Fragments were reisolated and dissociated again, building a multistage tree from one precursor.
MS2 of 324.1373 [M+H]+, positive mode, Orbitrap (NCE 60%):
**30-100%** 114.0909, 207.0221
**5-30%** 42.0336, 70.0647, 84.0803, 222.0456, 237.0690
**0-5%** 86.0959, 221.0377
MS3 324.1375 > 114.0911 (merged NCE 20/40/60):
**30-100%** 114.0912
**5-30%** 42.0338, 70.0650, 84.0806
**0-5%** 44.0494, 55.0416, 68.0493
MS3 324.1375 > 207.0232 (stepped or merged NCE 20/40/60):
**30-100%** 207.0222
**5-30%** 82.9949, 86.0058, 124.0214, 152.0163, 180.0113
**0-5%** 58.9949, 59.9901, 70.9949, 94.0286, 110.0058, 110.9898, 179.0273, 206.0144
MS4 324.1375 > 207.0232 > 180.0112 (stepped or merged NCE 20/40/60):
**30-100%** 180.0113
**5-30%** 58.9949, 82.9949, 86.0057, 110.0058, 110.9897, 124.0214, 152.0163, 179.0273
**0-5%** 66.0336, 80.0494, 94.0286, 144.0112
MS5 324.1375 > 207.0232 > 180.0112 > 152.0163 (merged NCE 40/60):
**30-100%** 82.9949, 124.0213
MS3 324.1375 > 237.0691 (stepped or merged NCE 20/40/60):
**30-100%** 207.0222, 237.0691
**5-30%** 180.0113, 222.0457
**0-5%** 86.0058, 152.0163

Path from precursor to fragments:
C15H22N3O3S+ -(C9H10N2O2S)-> C6H12NO+
C15H22N3O3S+ -(C6H15NO)-> C9H7N2O2S+ -(CHN)-> C8H6NO2S+ -(CO)-> C7H6NOS+
C15H22N3O3S+ -(C4H9NO)-> C11H13N2O2S+
formula	C15H21N3O3S
smiles	COc1ccc(OC)c2sc(NCCN3CCOCC3)nc12
